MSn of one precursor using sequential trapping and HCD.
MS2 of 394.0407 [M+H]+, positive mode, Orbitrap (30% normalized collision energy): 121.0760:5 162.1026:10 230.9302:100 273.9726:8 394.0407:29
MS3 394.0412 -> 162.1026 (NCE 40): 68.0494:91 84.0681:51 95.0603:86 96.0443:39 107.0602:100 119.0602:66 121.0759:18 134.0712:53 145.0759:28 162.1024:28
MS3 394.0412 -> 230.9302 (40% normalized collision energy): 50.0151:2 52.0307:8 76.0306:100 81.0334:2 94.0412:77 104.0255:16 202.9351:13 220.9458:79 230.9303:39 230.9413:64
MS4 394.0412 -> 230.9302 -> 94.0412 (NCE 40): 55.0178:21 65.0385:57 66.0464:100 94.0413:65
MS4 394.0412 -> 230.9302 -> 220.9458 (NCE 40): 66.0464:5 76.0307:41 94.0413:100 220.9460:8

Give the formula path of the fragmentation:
C16H17IN3O+ -(C7H5IO)-> C9H12N3+
C16H17IN3O+ -(C9H13N3)-> C7H4IO+
Formula: C16H16IN3O
Smiles: O=C(c1cccc(I)c1)N1CCN(c2ccccn2)CC1
Name: 1-(3-iodobenzoyl)-4-pyridin-2-ylpiperazine
